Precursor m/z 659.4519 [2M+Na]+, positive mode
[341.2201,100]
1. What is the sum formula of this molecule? C19H30N2O2
2. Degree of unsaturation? 6
3. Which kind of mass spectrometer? Bruker timsTOF Pro 2
4. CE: 40 eV
5. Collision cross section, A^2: 259.6
